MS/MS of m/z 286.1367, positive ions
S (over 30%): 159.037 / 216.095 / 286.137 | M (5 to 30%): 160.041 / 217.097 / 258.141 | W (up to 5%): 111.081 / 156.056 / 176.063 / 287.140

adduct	[M+H-CH3OH]+
candidate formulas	C14H21F2N3O3 (+1.7 ppm), C17H20FN3O2 (+5.3 ppm), C12H21ClFN7 (+8.0 ppm), C11H25F2N3O3S (-8.9 ppm), C9H19F4N7O (-9.7 ppm); 31 CHNOPSFCl formulas within 10 ppm
formula	C14H21F2N3O3
smiles	COC(=O)C(C)(C)C(C)(C)NC(=O)c1cnn(C)c1C(F)F
name	methyl 3-{[5-(difluoromethyl)-1-methyl-1H-pyrazol-4-yl]formamido}-2,2,3-trimethylbutanoate
instrument	Bruker timsTOF Pro 2
collision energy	20 eV
ccs	157.1
